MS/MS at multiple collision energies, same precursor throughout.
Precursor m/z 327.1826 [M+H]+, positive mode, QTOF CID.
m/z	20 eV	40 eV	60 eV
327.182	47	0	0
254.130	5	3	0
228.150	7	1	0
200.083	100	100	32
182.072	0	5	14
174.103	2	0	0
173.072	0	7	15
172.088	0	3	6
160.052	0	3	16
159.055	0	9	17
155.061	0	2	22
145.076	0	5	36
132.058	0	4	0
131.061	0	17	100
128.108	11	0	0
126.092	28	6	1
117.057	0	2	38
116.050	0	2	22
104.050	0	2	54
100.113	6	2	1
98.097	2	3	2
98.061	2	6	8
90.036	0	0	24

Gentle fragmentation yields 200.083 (C11H10N3O+) as the main ion, while stronger fragmentation makes 131.061 (C8H7N2+) the main ion.
Fragments: 200.083 C11H10N3O+, 182.072 C11H8N3+, 173.072 C10H9N2O+, 159.055 C9H7N2O+, 155.061 C10H7N2+, 145.076 C9H9N2+, 131.061 C8H7N2+, 128.108 C7H14NO+
Formula: C18H22N4O2
Smiles: n1ccc(C)n1-c1ccccc1NC(=O)C(=O)N(CC)CC(=C)C
Name: N-ethyl-N'-[2-(5-methyl-1H-pyrazol-1-yl)phenyl]-N-(2-methylprop-2-en-1-yl)ethanediamide
